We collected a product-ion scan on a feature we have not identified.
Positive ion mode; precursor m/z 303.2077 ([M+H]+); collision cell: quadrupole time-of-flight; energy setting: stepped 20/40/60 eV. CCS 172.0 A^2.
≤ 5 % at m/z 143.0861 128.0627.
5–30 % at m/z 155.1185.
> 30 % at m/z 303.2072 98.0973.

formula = C18H26N2O2
smiles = CC1CCCN1CC(=O)NCC1CCOC1c1ccccc1
